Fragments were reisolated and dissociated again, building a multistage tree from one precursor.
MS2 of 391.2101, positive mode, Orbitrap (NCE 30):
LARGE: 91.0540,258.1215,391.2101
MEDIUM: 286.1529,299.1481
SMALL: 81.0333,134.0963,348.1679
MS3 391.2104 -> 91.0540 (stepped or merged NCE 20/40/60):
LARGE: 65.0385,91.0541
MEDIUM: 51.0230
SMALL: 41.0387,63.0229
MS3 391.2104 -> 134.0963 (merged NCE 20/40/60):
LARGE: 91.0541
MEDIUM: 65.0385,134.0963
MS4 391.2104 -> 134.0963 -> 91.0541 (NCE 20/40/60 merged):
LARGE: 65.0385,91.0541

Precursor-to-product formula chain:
C21H26F3N4+ -(C14H19F3N4)-> C7H7+
C21H26F3N4+ -(C12H14F3N3)-> C9H12N+ -(C2H5N)-> C7H7+
{"adduct": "[M+H]+", "formula": "C21H25F3N4", "smiles": "FC(F)(F)c1nc(N2CCN(Cc3ccccc3)CC2)nc2c1CCCCC2"}
